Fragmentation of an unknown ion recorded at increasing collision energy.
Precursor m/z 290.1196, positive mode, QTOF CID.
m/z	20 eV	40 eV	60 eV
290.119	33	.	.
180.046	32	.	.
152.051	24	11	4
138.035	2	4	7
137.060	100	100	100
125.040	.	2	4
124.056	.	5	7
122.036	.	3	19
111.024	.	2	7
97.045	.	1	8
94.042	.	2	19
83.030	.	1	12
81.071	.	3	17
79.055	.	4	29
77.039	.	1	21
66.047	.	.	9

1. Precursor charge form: [M+H]+
2. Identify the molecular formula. C16H16FNO3
3. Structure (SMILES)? CCc1cc(C)c(C(=O)N2CCOc3ccc(F)cc32)o1
4. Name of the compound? 4-(5-ethyl-3-methylfuran-2-carbonyl)-6-fluoro-3,4-dihydro-2H-1,4-benzoxazine
